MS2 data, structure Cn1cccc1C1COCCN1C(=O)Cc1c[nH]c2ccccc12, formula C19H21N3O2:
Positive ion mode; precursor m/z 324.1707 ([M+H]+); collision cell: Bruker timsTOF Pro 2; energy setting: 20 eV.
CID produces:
STRONG | 86.0603 [C4H8NO+]	136.0400	201.1030 [C12H13N2O+]	243.1127 [C14H15N2O2+]
MEDIUM | 108.0444 [C6H6NO+]	124.0765 [C7H10NO+]	130.0661 [C9H8N+]	215.1176 [C13H15N2O+]
CCS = 168.6
